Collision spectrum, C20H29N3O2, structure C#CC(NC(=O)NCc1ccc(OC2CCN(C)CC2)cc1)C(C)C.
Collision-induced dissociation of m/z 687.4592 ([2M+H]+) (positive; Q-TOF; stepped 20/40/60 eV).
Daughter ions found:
<98.0971, 11>; <192.1391, 4>; <344.2343, 100>
Collision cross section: 267.3
